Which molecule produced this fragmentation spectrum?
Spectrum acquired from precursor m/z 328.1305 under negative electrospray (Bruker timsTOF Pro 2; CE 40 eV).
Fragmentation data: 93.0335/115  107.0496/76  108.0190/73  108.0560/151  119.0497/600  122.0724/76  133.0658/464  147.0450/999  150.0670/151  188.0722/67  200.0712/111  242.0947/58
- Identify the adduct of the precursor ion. [M-H]-
- Formula, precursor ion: C17H18N3O4-
- Assign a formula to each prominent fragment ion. 147.0450 C9H7O2-, 133.0658 C9H9O-, 119.0497 C8H7O-
- Formula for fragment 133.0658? C9H9O-
- Proposed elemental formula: C17H19N3O4
- What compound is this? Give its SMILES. CC(C)(C(=O)O)n1cc(NC(=O)C2COc3ccccc3C2)cn1
